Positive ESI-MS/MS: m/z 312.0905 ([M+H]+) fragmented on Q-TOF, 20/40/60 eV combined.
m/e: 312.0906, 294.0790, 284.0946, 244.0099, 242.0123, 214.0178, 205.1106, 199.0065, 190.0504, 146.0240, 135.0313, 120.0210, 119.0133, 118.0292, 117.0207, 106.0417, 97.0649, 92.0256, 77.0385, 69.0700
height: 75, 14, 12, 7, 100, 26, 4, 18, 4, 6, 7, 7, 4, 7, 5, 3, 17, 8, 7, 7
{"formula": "C14H17NO5S", "smiles": "S(C)(=O)(=O)c1cc(NC(=O)C2(CC)CC2)cc(C(=O)O)c1", "name": "3-(1-ethylcyclopropaneamido)-5-methanesulfonylbenzoic acid"}
